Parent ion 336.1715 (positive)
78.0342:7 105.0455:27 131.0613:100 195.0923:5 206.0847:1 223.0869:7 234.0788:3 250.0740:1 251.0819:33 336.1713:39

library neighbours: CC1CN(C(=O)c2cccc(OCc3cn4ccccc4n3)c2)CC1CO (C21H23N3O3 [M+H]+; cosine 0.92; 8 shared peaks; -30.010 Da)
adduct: [M+H]+
formula: C20H21N3O2
fragments: 251.0819 C15H11N2O2+, 223.0869 C14H11N2O+, 195.0923 C13H11N2+, 131.0613 C8H7N2+, 78.0342 C5H4N+
smiles: CCN(C(=O)c1cccc(OCc2cn3ccccc3n2)c1)C1CC1
instrument: Bruker timsTOF Pro 2
collision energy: stepped 20/40/60 eV
ccs: 178.2
